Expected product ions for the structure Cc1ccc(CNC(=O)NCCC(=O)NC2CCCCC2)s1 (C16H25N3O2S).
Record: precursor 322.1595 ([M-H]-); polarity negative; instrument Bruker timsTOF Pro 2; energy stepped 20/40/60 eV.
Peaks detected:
126.036|4, 126.040|29, 140.108|80, 152.108|100, 169.043|50, 169.135|94, 322.162|3
Ion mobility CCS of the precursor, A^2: 181.6
